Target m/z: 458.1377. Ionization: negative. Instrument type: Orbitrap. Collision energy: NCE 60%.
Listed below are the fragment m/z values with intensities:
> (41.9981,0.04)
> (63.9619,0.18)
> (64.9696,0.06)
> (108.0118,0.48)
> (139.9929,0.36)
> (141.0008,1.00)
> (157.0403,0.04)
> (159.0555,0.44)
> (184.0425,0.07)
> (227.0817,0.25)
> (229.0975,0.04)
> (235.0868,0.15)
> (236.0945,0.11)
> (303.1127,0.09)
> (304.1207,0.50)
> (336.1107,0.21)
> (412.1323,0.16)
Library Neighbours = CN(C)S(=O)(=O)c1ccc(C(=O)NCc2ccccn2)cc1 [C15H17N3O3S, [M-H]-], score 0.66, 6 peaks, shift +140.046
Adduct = [M+HCOO]-
Candidate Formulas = C10H23ClF3N7O5 (-1.5 ppm), C24H19F4NO (-1.9 ppm), C18H25Cl2N5O2 (+2.3 ppm), C21H23N3O4S (-3.5 ppm), C12H26ClF2N3O8 (+4.5 ppm); 82 CHNOPSFCl formulas within 5 ppm
Formula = C21H23N3O4S
Precursor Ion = C22H24N3O6S-
Fragments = 159.0555 C9H7N2O-; 141.0008 C6H5O2S-; 108.0118 C2H6NO2S-
Smiles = C(=O)(Nc1ccc2c(c1)N(C(=O)C1CC1)CC2)c1ccc(S(=O)(=O)N(C)C)cc1
